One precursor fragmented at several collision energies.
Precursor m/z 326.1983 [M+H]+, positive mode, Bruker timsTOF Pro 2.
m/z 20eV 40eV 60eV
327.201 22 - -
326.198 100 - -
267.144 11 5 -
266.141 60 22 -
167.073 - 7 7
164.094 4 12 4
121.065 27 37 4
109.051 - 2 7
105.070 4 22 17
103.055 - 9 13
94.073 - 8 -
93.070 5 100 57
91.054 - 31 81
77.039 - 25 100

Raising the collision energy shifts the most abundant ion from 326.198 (C18H24N5O+) to 77.039 (C6H5+).
{"formula": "C18H23N5O", "smiles": "Cc1nc2ncnn2c(NCc2ccccc2COC(C)C)c1C"}
